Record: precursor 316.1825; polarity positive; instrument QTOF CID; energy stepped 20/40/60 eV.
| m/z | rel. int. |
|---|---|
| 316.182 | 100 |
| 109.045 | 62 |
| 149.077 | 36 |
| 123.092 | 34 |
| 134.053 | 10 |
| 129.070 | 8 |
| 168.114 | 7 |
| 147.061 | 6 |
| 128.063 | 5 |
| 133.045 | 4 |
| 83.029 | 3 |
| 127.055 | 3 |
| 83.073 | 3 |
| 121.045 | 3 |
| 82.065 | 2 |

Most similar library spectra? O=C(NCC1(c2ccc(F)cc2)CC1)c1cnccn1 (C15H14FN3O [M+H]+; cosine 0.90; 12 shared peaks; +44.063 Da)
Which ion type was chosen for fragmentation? [M+H]+
Formula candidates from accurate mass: C18H22FN3O (+1.7 ppm), C16H27FNO2P (-3.6 ppm), C10H21N9O3 (-4.8 ppm), C12H24F3N3O3 (-5.6 ppm), C13H22F5N3 (+5.8 ppm); 22 CHNOPSFCl formulas within 10 ppm
What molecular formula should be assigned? C18H22FN3O
Report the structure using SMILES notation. Cc1n[nH]c(C)c1C(C)C(=O)NC(c1ccc(F)cc1)C1CC1
